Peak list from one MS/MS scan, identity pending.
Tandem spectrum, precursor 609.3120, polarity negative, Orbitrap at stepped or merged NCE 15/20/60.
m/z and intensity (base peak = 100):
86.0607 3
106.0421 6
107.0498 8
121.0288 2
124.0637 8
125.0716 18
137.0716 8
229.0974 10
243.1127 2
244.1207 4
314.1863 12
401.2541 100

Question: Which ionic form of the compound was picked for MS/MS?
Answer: [M+HCOO]-
Question: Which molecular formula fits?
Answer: C28H44N4O8
Question: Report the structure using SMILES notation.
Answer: C(C)(C)c1[nH]nc(OC2OC(CO)C(O)C(O)C2O)c1Cc1ccc(OCCCNCC(C)(C)C(N)=O)cc1C
Question: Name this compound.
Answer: Mizagliflozin
